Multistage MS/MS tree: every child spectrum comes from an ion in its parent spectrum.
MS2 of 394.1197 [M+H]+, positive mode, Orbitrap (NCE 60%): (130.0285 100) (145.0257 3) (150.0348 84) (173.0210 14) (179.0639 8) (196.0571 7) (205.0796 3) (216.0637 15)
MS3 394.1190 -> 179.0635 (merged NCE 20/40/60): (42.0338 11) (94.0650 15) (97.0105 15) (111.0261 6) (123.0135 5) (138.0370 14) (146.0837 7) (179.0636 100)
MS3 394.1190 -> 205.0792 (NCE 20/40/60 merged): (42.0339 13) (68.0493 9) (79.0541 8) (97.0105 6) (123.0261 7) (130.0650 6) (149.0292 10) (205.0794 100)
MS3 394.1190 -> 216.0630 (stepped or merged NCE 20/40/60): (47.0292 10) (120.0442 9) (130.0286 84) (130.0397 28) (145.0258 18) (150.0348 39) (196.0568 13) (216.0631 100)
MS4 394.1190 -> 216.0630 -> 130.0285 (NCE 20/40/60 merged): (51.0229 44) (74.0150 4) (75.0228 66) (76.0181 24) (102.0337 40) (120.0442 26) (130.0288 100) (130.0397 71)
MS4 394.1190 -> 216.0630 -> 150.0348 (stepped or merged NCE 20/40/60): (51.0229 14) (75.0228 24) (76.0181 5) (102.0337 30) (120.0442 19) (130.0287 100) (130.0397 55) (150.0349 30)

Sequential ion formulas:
C19H19F3N3OS+ -(C10H8F3NO)-> C9H11N2S+
C19H19F3N3OS+ -(C8H6F3NO)-> C11H13N2S+
C19H19F3N3OS+ -(C9H10N2S)-> C10H9F3NO+ -(C2H5F3)-> C8H4NO+
C19H19F3N3OS+ -(C9H10N2S)-> C10H9F3NO+ -(C2H4F2)-> C8H5FNO+
- Provide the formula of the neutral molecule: C19H18F3N3OS
- Top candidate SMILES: Cc1nn(CCNC(=O)c2ccccc2C(F)(F)F)c(C)c1-c1cccs1
